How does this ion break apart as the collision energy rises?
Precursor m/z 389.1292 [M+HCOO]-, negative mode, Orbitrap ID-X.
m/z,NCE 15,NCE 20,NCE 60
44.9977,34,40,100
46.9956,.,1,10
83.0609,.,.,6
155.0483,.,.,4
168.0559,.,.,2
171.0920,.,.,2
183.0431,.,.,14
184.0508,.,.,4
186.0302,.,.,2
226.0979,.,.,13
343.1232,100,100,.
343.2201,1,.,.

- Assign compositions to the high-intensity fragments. 343.1232 C17H19N4O2S-; 226.0979 C13H12N3O-
- Provide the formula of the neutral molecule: C17H20N4O2S
- Candidate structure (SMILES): CSCCNC(=O)c1cc(-c2ccco2)nc2c1cnn2C(C)C
